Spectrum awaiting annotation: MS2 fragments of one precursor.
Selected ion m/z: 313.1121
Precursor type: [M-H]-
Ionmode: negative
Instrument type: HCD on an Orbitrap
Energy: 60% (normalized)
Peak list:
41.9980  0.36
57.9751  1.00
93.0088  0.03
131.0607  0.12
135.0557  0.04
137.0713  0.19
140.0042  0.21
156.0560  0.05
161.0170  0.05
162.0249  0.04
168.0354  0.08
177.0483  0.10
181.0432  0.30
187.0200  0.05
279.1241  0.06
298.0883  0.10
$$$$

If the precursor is [M-H]-, then M = 313.1121 + 1.0073 = 314.1194 Da.
Formula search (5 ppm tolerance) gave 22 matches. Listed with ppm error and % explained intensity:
C8H22N6O3S2 -0.3 ppm, 49%
C15H20ClFN2O2 -1.1 ppm, 51%
C16H18N4OS -2.4 ppm, 100%
C9H15FN10S +2.5 ppm, 51%
Under C16H18N4OS, m/z 41.9980 reads as CNO-; under C9H15FN10S it has no valid formula.
C16H18N4OS was retained as the molecular formula: -2.4 ppm, RDBE 10, best fragment agreement.
Major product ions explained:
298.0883 C15H14N4OS-, loss of a methyl radical (CH3)
181.0432 C8H9N2OS-, loss of C8H8N2
177.0483 C9H9N2S-, loss of C7H8N2O
168.0354 C7H8N2OS-, loss of C9H9N2
161.0170 C8H5N2S-, loss of C8H12N2O
140.0042 C5H4N2OS-, loss of C11H13N2
137.0713 C7H9N2O-, loss of C9H8N2S
131.0607 C8H7N2-, loss of C8H10N2OS
41.9980 CNO-, loss of C15H17N3S; cyanate
Fragments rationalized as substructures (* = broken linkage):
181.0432 *CSc1nc(=O)cc(CCC)[nH]1
177.0483 *SCc1nc2ccccc2n1C
168.0354 *Sc1nc(=O)cc(CCC)[nH]1
161.0170 *SCc1nc2ccccc2n1*
ID: CCCc1cc(=O)nc(SCc2nc3ccccc3n2C)[nH]1  FORMULA: C16H18N4OS
Compound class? Organoheterocyclic compounds / Benzimidazoles
